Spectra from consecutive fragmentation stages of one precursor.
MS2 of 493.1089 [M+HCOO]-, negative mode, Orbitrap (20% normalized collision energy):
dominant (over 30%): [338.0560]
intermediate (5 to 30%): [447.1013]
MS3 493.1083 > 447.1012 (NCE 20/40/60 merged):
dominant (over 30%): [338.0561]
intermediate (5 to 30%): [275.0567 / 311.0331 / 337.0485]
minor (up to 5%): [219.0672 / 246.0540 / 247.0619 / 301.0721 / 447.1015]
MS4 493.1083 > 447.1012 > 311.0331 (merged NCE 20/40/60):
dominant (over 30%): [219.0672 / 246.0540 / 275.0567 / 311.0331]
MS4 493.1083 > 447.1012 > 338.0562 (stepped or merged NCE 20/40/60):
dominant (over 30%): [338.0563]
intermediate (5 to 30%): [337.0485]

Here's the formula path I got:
C25H19ClFN4O4- -(CH2O2)-> C24H17ClFN4O2- -(C9H9F)-> C15H8ClN4O2-
C25H19ClFN4O4- -(CH2O2)-> C24H17ClFN4O2- -(C7H6F)-> C17H11ClN4O2-
Question: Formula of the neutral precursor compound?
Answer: C24H18ClFN4O2
Question: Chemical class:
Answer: Diazanaphthalenes / Benzodiazines
Question: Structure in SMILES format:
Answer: C=CC(=O)Nc1ccc2ncnc(Nc3ccc(OCc4cccc(F)c4)c(Cl)c3)c2c1
Question: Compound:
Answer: Allitinib
